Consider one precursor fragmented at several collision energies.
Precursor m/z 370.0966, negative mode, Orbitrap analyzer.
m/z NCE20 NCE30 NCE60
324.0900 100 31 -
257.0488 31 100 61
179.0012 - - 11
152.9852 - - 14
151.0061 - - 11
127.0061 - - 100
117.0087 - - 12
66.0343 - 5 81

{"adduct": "[M+HCOO]-", "fragments": "324.0900 C18H15ClN3O-; 257.0488 C14H10ClN2O-; 179.0012 C8H4ClN2O-; 66.0343 C4H4N-", "formula": "C18H16ClN3O", "smiles": "O=C(Nc1ccc(Cl)nc1)C(Cc1ccccc1)n1cccc1"}
